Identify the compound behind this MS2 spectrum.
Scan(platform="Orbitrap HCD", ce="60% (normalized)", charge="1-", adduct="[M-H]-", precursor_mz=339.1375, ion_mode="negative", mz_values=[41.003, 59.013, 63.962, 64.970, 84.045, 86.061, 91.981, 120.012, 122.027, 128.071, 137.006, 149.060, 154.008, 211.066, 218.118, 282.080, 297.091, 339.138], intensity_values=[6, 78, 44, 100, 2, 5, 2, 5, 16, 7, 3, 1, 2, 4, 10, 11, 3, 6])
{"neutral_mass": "340.1457", "formula": "C16H24N2O4S", "rdbe": "6", "smiles": "CCCNS(=O)(=O)c1ccc(CCC(=O)N2CCOCC2)cc1", "name": "4-(3-Morpholin-4-yl-3-oxo-propyl)-N-propyl-benzenesulfonamide"}
